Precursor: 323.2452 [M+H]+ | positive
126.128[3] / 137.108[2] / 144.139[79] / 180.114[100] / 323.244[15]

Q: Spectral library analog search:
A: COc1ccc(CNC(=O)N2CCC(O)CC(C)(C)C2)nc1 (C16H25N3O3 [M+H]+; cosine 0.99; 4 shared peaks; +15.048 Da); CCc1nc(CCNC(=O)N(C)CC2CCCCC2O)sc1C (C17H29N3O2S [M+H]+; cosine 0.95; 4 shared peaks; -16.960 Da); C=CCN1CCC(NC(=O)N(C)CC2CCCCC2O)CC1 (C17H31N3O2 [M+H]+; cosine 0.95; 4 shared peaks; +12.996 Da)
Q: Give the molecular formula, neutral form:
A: C17H30N4O2
Q: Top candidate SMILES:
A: CC(C)Cn1ccnc1CNC(=O)N(C)CC1CCCCC1O
Q: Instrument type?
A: Bruker timsTOF Pro 2
Q: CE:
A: 20 eV
